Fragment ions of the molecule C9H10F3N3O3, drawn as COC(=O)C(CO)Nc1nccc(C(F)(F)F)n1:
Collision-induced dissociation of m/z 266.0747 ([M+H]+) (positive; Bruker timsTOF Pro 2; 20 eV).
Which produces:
188.044	8
206.055	100
216.039	8
248.065	16
266.075	7
